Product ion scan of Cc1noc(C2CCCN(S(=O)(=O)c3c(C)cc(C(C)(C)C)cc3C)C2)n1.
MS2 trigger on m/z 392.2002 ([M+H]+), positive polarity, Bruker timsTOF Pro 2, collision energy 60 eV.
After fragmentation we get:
Tall: 105.070 [C8H9+], 119.086, 131.086, 133.102, 146.110 [C11H14+], 161.133 [C12H17+]. Medium: 91.055, 93.070, 107.086 [C8H11+], 111.056 [C5H7N2O+], 117.070, 118.078, 121.102, 130.078, 145.101 [C11H13+], 159.117 [C12H15+].
